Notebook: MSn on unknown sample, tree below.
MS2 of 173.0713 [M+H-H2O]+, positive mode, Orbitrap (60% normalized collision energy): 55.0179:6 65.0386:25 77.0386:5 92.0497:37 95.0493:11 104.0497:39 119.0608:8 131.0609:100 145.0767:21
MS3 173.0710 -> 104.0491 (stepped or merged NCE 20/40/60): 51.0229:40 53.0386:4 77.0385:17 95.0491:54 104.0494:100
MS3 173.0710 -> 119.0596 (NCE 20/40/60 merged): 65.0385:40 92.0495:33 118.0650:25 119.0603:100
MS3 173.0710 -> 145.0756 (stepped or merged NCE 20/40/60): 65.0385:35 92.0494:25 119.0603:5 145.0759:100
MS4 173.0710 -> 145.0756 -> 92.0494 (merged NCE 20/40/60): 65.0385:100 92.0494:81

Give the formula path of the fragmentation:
C10H9N2O+ -(C3H2O)-> C7H7N2+
C10H9N2O+ -(CO)-> C9H9N2+ -(C3H3N)-> C6H6N+
Formula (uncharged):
C10H10N2O2
Propose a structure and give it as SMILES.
O=C(O)CCc1nc2ccccc2[nH]1
What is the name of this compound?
Procodazole
